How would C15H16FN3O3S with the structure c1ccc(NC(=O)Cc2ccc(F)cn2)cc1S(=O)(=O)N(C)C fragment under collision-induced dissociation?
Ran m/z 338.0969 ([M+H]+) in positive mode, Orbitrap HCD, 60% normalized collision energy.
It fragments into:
big peaks [above 30% of base peak]: 128.050 | mid-size peaks [5-30%]: 83.029	110.040 [C6H5FN+] | small peaks [below 5%]: 110.060	138.035 [C7H5FNO+]
